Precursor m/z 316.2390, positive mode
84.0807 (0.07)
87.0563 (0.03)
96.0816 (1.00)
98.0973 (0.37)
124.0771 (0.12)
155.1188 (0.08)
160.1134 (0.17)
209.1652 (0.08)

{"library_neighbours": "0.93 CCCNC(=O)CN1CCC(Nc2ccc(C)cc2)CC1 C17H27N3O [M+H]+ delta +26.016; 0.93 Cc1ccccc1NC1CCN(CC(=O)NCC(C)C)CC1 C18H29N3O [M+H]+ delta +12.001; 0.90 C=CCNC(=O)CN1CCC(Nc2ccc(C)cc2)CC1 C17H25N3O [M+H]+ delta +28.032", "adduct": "[M+H]+", "neutral_mass": "315.2311", "formula": "C19H29N3O", "fragments": "209.1652 C12H21N2O+; 160.1134 C11H14N+; 155.1188 C8H15N2O+; 124.0771 C7H10NO+; 98.0973 C6H12N+; 96.0816 C6H10N+; 84.0807 C5H10N+", "smiles": "Cc1ccc(NC2CCN(CC(=O)NC3CCCC3)CC2)cc1", "instrument": "Bruker timsTOF Pro 2", "collision_energy": "40 eV", "ccs": "187.1"}
